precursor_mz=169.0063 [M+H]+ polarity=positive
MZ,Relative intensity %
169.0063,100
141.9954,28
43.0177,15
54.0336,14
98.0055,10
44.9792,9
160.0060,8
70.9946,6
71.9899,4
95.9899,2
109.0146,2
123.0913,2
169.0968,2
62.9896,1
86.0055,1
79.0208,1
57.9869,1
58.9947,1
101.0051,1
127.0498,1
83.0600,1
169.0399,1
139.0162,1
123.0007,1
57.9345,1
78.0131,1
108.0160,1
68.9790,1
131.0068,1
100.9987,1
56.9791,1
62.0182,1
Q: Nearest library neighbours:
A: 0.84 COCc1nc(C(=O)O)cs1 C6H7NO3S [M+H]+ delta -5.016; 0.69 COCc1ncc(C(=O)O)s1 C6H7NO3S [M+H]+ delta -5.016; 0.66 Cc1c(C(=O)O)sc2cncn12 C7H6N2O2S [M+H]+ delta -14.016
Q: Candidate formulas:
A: C5H6ClFO3 (+0.4 ppm), C4H6FO4P (+1.5 ppm), C6H4N2O2S (-1.9 ppm)
Q: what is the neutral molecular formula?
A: C6H4N2O2S
Q: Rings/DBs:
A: 6
Q: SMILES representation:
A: O=C(O)c1csc2cncn12
Q: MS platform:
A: Orbitrap ID-X
Q: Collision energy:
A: merged NCE 20/45/60
